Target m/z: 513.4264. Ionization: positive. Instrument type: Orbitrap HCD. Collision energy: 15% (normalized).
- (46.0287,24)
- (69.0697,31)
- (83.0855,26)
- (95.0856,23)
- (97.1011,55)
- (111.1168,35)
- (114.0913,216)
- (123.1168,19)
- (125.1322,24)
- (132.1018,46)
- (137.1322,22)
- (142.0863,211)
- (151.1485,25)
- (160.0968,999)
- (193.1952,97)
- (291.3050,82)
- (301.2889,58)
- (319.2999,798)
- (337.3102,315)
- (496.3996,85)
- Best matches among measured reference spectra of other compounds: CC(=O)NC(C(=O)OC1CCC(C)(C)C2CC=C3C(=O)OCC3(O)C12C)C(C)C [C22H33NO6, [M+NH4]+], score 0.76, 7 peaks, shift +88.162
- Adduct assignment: [M+NH4]+
- Monoisotopic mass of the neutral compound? 495.3924
- Candidate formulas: C29H53NO5 (+0.4 ppm), C24H54ClN5O3 (+2.1 ppm), C23H54N5O4P (+2.5 ppm), C22H50FN7O4 (+3.5 ppm), C27H50FN5O2 (-4.6 ppm); 13 CHNOPSFCl formulas within 5 ppm
- So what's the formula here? C29H53NO5
- What's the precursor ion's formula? C29H57N2O5+
- Chemical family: Amino acids, peptides, and analogues
- What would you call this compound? orlistat
- In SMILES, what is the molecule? CCCCCCCCCCCC(CC1OC(=O)C1CCCCCC)OC(=O)C(CC(C)C)NC=O
